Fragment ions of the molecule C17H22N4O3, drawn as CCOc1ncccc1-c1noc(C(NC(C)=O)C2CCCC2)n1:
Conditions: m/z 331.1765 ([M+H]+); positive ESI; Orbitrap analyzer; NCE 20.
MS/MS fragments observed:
98.0967:30 136.0511:19 140.1075:100 164.0465:6 164.0826:50 168.1028:2 192.0777:3 244.1095:8 261.1363:2 289.1681:3 331.1779:2
